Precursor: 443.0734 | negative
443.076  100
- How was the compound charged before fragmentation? [M+Cl]-
- What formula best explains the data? C18H15F3N4O4
- MS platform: Orbitrap ID-X
- Which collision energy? stepped or merged NCE 15/20/60
